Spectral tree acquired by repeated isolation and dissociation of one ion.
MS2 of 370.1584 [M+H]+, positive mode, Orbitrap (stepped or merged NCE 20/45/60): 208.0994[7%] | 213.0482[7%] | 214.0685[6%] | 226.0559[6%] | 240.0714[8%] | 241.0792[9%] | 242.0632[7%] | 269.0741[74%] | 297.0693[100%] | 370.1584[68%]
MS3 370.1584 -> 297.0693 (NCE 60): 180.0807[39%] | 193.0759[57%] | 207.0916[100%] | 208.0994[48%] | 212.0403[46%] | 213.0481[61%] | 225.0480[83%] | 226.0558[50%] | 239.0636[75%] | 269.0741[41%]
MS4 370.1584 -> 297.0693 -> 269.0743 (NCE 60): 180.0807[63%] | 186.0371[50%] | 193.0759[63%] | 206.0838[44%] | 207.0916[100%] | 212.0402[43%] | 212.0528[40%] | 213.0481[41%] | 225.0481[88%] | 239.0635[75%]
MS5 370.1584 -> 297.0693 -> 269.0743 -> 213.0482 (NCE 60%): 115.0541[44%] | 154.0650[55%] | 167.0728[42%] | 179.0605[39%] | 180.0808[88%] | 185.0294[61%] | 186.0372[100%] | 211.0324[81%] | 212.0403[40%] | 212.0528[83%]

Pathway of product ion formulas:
C20H24N3O2S+ -(C4H11N)-> C16H13N2O2S+ -(CO)-> C15H13N2OS+ -(C3H4O)-> C12H9N2S+
- Which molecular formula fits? C20H23N3O2S
- Structure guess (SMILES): Nc1c(C(=O)N(CC)CC)sc2nc(-c3ccco3)c3c(c12)CCCC3
